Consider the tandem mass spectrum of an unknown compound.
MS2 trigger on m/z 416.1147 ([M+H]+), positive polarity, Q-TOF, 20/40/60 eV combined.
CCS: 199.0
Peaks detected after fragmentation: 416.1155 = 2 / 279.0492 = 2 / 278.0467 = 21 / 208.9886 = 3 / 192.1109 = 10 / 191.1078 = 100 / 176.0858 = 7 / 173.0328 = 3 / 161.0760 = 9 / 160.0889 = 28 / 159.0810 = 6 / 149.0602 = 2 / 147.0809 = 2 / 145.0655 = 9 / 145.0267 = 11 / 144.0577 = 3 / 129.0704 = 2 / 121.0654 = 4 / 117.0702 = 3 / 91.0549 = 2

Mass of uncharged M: 415.1065
Write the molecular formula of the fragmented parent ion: C19H21F3NO4S+
List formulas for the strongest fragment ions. 278.0467 C11H11F3NO2S+; 208.9886 C7H4F3O2S+; 145.0267 C7H4F3+
What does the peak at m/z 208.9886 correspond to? C7H4F3O2S+
Proposed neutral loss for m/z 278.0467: C8H10O2
What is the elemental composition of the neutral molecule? C19H20F3NO4S
Ring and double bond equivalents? 9
Substructures: methoxy, sulfonamide, benzene ring, pyrrolidine, trifluoromethyl
Structural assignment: c1c(C2CCCN2S(=O)(=O)c2ccc(C(F)(F)F)cc2)ccc(OC)c1OC
